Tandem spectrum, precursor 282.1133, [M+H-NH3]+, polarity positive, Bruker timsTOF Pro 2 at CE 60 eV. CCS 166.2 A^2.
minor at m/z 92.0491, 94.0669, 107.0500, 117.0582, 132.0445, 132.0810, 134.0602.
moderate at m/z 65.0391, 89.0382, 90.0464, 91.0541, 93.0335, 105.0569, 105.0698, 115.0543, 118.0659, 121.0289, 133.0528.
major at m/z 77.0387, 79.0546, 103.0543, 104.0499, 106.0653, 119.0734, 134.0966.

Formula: C17H18N2O3
Smiles: CCc1cccc(NC(=O)COc2ccccc2C(N)=O)c1
